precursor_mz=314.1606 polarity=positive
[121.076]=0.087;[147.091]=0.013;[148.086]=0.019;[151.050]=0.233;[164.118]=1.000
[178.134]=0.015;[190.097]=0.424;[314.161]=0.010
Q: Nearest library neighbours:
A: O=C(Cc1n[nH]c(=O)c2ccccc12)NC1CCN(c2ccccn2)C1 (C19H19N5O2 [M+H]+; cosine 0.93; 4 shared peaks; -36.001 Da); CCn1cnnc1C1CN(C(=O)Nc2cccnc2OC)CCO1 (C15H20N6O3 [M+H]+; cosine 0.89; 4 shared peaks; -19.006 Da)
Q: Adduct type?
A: [M+H]+
Q: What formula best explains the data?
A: C16H19N5O2
Q: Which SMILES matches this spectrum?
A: COc1ncccc1NC(=O)N1CCN(c2ccccn2)CC1
Q: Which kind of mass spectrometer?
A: Orbitrap ID-X
Q: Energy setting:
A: 20% (normalized)
